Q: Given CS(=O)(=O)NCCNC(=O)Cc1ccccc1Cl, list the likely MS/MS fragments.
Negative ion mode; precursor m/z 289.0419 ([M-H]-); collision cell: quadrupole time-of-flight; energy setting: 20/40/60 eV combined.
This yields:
<mz>137.039 125.016 91.981 163.018 93.997 289.042 122.016 78.986 78.973 150.994 64.970</mz>
<abundance>100 14 14 11 10 9 6 4 4 3 2</abundance>
<annotation>"C3H9N2O2S-" "C7H6Cl-" "CH2NO2S-" "C4H7N2O3S-" "CH4NO2S-" "C11H14ClN2O3S-" "" "CH3O2S-" "HNO2S-" "C8H4ClO-" "HO2S-"</annotation>
